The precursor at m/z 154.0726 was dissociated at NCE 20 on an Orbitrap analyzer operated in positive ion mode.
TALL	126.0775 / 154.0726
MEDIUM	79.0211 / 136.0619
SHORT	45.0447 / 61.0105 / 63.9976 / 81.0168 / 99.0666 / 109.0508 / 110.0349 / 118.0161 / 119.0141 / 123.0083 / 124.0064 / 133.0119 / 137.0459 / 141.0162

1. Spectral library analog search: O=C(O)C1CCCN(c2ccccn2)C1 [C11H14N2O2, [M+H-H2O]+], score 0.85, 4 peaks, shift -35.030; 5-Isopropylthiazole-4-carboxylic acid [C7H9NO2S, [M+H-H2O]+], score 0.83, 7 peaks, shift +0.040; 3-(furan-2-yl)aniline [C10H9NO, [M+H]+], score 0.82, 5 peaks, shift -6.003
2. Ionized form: [M+H]+
3. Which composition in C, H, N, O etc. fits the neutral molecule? C5H7N5O
4. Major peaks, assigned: 136.0619 C5H6N5+; 126.0775 C4H8N5+; 109.0508 C4H5N4+
5. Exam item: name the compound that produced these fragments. FAPy-adenine
6. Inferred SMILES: O=CNc1c(N)ncnc1N
